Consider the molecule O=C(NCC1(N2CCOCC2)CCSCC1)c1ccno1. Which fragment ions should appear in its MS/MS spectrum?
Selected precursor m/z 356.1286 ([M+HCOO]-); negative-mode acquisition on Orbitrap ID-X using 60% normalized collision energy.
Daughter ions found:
mz=41.0028 int=100 (C2HO-)
mz=44.9977 int=62
mz=86.0064 int=7
mz=239.1218 int=3
